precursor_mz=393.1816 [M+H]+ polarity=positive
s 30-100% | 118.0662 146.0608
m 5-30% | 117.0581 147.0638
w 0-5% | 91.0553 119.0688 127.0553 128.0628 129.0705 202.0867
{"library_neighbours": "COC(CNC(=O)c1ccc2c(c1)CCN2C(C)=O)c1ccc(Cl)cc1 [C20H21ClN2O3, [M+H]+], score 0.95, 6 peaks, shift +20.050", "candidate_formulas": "C23H24N2O4 (+1.8 ppm), C17H33N2O2PS2 (+5.7 ppm), C10H29ClN8O4S (+5.7 ppm); 110 CHNOPSFCl formulas within 10 ppm", "formula": "C23H24N2O4", "diagnostic_ions": "91.0553 = benzyl/tropylium", "groups": "carboxylic acid; amide; benzene ring; pyrrolidine", "smiles": "CCC(=O)N1CCc2cc(C(=O)N3CC(C(=O)O)C(c4ccccc4)C3)ccc21", "instrument": "Bruker timsTOF Pro 2", "collision_energy": "60 eV", "ccs": "201.6"}
